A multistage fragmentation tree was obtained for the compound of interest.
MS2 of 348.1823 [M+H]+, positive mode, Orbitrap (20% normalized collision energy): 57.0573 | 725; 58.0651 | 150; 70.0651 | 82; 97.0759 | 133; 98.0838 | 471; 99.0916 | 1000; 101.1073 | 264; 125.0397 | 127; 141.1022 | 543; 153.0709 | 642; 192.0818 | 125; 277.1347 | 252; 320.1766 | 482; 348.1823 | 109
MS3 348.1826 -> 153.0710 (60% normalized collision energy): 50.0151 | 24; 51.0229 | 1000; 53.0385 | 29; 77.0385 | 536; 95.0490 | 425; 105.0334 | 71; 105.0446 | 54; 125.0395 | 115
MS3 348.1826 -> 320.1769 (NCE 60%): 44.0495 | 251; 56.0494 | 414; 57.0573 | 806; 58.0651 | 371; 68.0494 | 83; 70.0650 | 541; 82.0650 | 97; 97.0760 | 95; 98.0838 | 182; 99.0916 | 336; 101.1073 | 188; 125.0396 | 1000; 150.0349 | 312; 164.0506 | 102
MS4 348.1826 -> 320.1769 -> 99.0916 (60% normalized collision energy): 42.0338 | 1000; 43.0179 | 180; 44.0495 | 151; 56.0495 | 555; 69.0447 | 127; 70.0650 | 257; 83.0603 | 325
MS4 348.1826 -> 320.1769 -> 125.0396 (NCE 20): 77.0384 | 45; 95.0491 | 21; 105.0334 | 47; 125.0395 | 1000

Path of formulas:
C17H23FN5O2+ -(N2)-> C17H23FN3O2+ -(C12H12FNO2)-> C5H11N2+
C17H23FN5O2+ -(N2)-> C17H23FN3O2+ -(C10H17N3O)-> C7H6FO+
{"formula": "C17H22FN5O2", "smiles": "CCOc1ccc(-c2cn(CC(=O)N3CCN(C)CC3)nn2)cc1F"}
